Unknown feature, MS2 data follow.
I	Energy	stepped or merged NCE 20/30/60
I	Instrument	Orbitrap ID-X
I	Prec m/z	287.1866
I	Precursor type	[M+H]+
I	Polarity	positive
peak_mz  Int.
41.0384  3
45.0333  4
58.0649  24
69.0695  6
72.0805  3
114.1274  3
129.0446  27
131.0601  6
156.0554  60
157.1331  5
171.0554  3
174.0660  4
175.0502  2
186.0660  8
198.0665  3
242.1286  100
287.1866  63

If [M+H]+ is correct, the neutral compound is 287.1866 - 1.0073 = 286.1793 Da.
Within 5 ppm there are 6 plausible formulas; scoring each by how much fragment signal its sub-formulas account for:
C16H22N4O -0.1 ppm, 98%
C8H24ClFN8 -1.1 ppm, 56%
C13H23FN4O2 -4.1 ppm, 18%
We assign C16H22N4O, which fits the MS/MS peaks best (-0.1 ppm; RDBE = 8).
Main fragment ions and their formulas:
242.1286 C14H16N3O+, loss of dimethylamine or ethylamine (C2H7N)
186.0660 C10H8N3O+, loss of C6H15N
156.0554 C9H6N3+, loss of C7H17NO
131.0601 C8H7N2+, loss of C8H16N2O
129.0446 C8H5N2+, loss of C8H18N2O
69.0695 C5H9+, loss of C11H14N4O
58.0649 C3H8N+, loss of C13H15N3O; dimethyliminium
Which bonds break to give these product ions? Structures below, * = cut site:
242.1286 *CC(NC(=O)c1nncc2ccccc12)C(C)C
186.0660 *C(*)NC(=O)c1nncc2ccccc12
131.0601 *c1nncc2ccccc12
129.0446 *c1nncc2ccccc12
Our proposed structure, C(=O)(NC(CN(C)C)C(C)C)c1nncc2ccccc12, matches the formula C16H22N4O.
